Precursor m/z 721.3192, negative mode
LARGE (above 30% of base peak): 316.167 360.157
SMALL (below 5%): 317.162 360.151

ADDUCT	[2M-H]-
FORMULA	C18H23N3O5
FRAGMENTS	360.157 C18H22N3O5-, 316.167 C17H22N3O3-
GROUPS	carboxylic acid, methoxy, tertiary amine, benzene ring, piperidine
SMILES	c1c(OC)cc(OC)cc1C(C(=O)O)N1CCCC(c2nc(C)no2)C1
INSTRUMENT	Bruker timsTOF Pro 2
COLLISION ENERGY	20 eV
CCS	270.8
